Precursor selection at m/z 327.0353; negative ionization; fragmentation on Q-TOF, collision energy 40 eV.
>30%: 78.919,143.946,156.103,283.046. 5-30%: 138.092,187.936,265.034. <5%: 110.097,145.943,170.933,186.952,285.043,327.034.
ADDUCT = [M-H]-
FORMULA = C13H17BrN2O3
SMILES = O=C(O)CCC1CCCCN1C(=O)c1cc(Br)c[nH]1
NAME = 3-[1-(4-bromo-1H-pyrrole-2-carbonyl)piperidin-2-yl]propanoic acid
